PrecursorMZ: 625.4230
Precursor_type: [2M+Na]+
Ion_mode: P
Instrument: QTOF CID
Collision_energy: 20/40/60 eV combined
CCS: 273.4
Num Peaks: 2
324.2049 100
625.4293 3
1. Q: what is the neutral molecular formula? C18H27N3O
